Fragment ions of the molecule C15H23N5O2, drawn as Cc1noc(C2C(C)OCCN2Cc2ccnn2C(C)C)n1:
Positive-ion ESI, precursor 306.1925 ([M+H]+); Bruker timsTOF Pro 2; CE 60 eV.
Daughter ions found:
69.0450 / 16%; 70.0656 / 2%; 81.0449 / 100%; 82.0654 / 2%; 83.0246 / 2%; 83.0606 / 2%; 84.0446 / 41%; 95.0604 / 2%; 98.0604 / 8%; 99.0681 / 64%; 109.0762 / 7%; 112.0759 / 17%; 119.0605 / 4%
Collision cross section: 167.3
